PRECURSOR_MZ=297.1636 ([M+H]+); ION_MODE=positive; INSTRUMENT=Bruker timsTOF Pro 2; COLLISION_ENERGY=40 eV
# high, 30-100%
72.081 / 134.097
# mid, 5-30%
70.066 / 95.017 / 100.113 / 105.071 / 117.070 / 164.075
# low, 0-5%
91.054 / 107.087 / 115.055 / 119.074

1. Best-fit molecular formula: C15H24N2O2S
2. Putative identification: N-[2-methyl-2-(1,2,3,4-tetrahydroisoquinolin-2-yl)propyl]ethane-1-sulfonamide
3. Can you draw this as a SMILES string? N1(C(C)(C)CNS(=O)(=O)CC)CCc2ccccc2C1
